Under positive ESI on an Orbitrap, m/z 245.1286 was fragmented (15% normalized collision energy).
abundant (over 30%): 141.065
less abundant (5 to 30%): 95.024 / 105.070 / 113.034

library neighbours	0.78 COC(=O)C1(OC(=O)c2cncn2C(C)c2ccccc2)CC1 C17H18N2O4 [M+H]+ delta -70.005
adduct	[M+H]+
formula	C14H16N2O2
smiles	CCOC(=O)c1cncn1C(C)c1ccccc1
name	Etomidate
